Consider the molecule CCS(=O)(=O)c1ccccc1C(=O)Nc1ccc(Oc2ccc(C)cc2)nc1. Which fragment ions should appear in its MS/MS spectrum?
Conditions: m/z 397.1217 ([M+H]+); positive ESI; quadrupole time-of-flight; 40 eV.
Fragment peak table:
168.996 100, 197.027 25, 351.081 17, 303.113 14, 197.072 13, 170.994 6, 201.103 6, 397.122 5, 198.063 4, 227.082 4, 199.087 3, 199.026 2
